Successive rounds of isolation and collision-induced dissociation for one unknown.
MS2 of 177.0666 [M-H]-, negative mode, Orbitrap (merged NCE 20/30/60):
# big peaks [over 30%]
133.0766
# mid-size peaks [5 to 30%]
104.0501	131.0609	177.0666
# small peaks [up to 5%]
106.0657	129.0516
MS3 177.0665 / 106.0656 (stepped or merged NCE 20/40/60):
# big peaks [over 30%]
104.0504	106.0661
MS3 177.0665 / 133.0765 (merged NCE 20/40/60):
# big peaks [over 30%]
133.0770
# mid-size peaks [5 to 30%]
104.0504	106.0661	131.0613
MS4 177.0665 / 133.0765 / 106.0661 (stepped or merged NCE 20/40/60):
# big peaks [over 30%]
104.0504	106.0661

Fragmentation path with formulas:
C9H9N2O2-, minus C2HNO2 gives C7H8N-
C9H9N2O2-, minus CO2 gives C8H9N2-, minus CHN gives C7H8N-
1. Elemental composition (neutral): C9H10N2O2
2. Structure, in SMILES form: Nc1ncc2c(c1C(=O)O)CCC2
